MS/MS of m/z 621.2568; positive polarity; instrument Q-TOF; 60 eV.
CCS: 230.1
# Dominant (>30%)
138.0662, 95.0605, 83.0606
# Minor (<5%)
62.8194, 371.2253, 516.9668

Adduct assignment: [2M+H]+. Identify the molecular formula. C14H16F2N4O2. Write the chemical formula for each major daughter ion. 138.0662 C6H8N3O+, 95.0605 C5H7N2+, 83.0606 C4H7N2+. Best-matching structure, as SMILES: C(NC(=O)NCCOc1ccc(F)c(F)c1)c1cnn(C)c1.
